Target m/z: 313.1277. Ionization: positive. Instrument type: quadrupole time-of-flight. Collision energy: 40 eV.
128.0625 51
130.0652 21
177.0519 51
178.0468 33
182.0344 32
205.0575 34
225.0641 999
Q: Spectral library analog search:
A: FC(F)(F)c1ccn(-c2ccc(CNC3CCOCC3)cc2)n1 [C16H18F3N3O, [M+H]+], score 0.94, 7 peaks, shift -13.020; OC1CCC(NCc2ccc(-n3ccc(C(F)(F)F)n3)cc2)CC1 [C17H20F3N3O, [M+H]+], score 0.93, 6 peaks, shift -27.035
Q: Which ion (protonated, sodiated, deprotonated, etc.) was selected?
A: [M+H]+
Q: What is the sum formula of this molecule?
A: C14H15F3N4O
Q: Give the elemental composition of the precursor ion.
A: C14H16F3N4O+
Q: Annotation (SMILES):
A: CCNC(=O)NCc1ccc(-n2ccc(C(F)(F)F)n2)cc1
Q: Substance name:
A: 3-ethyl-1-({4-[3-(trifluoromethyl)-1H-pyrazol-1-yl]phenyl}methyl)urea
